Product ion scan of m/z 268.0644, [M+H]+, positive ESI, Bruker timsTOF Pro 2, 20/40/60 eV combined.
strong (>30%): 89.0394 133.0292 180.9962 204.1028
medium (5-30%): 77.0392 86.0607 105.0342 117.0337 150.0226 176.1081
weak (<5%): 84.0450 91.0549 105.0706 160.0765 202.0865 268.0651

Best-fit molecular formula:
C12H13NO4S
Annotated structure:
O=S(=O)(c1cc2ccccc2o1)N1CCOCC1
